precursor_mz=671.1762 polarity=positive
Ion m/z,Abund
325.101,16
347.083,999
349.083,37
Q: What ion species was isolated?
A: [2M+Na]+
Q: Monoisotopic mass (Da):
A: 324.0932
Q: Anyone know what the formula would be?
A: C18H16N2O2S
Q: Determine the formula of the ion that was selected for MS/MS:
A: C36H32N4NaO4S2+
Q: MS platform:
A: Bruker timsTOF Pro 2
Q: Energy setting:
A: 20/40/60 eV combined
Q: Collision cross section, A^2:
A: 255.6
